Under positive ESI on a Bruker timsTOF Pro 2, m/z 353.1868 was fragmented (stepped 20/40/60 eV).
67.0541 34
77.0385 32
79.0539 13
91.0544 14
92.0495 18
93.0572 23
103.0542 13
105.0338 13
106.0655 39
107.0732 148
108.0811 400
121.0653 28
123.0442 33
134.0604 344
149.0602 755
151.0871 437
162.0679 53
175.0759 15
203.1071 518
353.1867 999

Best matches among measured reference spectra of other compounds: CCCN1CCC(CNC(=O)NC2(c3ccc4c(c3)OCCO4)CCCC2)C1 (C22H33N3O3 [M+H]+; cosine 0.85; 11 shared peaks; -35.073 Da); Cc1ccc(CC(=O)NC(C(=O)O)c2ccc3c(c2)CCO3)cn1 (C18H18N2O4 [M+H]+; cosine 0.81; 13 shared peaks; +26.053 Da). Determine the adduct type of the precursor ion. [M+H]+. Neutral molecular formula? C21H24N2O3. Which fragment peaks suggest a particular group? 77.0385 = phenyl. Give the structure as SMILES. C(=O)(Cc1ccncc1C)NC1(c2ccc3c(c2)OCCO3)CCCC1.
